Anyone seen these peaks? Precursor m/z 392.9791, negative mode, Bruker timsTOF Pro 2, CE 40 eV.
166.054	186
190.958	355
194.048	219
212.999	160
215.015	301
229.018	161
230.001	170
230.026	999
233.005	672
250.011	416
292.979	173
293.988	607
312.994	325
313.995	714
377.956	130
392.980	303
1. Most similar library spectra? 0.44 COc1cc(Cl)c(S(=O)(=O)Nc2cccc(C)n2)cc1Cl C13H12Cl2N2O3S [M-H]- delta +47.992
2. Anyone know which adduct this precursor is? [M-H]-
3. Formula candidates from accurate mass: C13H12ClFN2O5S2 (+0.9 ppm), C17H6F3O6P (+2.5 ppm), C10H12ClN6O3PS2 (+6.4 ppm), C17H6N4O4S2 (+8.5 ppm); 225 CHNOPSFCl formulas within 10 ppm
4. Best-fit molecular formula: C13H12ClFN2O5S2
5. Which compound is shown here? 3-chloro-N-(2-fluoro-4-sulfamoylphenyl)-4-methoxybenzene-1-sulfonamide
6. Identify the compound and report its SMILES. COc1ccc(S(=O)(=O)Nc2ccc(S(N)(=O)=O)cc2F)cc1Cl
